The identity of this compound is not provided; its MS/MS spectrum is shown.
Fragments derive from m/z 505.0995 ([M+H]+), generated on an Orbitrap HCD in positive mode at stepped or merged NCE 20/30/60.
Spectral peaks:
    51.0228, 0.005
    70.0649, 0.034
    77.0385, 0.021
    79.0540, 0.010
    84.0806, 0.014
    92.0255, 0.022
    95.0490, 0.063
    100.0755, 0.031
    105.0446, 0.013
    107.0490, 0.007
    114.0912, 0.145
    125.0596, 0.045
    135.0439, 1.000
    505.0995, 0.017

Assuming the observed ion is [M+H]+, M is 505.0995 - 1.0073 = 504.0922 Da.
Allowing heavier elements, C23H25IN2O3 fits at +2.4 ppm (RDBE 12).
Formulas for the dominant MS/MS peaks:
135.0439 C8H7O2+, loss of C15H19IN2O; methylenedioxybenzyl or methoxybenzoyl
114.0912 C6H12NO+, loss of C17H14INO2
100.0755 C5H10NO+, loss of C18H16INO2; methylene-morpholinium
95.0490 C6H7O+, loss of C17H19IN2O2
70.0649 C4H8N+, loss of C19H18INO3
Here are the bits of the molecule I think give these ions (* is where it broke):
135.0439 *C(=O)c1ccc(OC)cc1
114.0912 *CCN1CCOCC1
100.0755 *CN1CCOCC1
95.0490 *Oc1ccc(*)cc1
It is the C23H25IN2O3 compound drawn as c1cc(OC)ccc1C(=O)c1c(C)n(CCN2CCOCC2)c2cc(I)ccc12.
